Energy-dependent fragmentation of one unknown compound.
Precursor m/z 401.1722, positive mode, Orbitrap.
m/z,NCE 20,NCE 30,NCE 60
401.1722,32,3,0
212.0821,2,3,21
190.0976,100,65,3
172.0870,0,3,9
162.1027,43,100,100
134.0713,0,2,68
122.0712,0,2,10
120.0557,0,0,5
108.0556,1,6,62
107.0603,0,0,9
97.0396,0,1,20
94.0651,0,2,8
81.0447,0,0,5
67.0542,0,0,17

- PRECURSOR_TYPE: [M+H]+
- Main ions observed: 212.0821 C12H10N3O+; 162.1027 C9H12N3+; 134.0713 C7H8N3+; 108.0556 C5H6N3+; 97.0396 C4H5N2O+; 67.0542 C5H7+
- Molecular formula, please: C22H20N6O2
- SMILES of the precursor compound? c1cncc(Oc2ccc(-c3noc(C4CCCN(c5cnccn5)C4)n3)cc2)c1
